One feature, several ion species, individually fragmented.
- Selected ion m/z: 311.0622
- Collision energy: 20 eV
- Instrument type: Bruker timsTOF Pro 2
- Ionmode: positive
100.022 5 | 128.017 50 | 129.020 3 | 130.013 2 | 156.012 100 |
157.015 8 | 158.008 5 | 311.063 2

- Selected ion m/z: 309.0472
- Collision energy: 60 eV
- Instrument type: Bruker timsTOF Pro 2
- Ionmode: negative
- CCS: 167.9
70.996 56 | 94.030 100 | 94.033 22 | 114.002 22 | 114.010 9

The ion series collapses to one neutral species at 310.0549 from 311.0622 as [M+H]+; 310.0545 from 309.0472 as [M-H]-.
Q: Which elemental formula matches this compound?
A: C14H15ClN2O2S
Q: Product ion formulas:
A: from the [M+H]+ precursor, 156.012 C6H6NO2S+, 128.017 C5H6NOS+, 100.022 C4H6NS+
Q: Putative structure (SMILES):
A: Cc1csc(=O)n1CC(=O)NCCc1cccc(Cl)c1
Q: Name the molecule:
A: N-[2-(3-chlorophenyl)ethyl]-2-(4-methyl-2-oxo-2,3-dihydro-1,3-thiazol-3-yl)acetamide
